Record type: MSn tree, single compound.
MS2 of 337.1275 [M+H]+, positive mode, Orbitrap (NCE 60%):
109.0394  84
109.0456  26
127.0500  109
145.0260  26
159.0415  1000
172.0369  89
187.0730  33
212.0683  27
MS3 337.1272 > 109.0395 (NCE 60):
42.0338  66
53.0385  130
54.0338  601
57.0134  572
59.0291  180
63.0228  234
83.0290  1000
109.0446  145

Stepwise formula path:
C16H16F3N4O+ -(C11H11F3N2)-> C5H5N2O+
Question: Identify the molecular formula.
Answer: C16H15F3N4O
Question: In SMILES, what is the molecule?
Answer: Cc1cc(-c2nc(C(C)(C)c3cccc(C(F)(F)F)c3)no2)n[nH]1
